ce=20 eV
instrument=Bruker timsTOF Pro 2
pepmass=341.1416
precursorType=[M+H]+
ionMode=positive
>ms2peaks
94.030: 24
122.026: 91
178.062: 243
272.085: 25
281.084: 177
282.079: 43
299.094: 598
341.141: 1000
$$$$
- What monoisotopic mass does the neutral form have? 340.1336
- Determine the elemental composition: C18H17FN4O2
- Ion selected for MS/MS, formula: C18H18FN4O2+
- Deduced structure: CC(C)Oc1cccc(C(=O)Nc2cnn(-c3ccccc3F)c2)n1
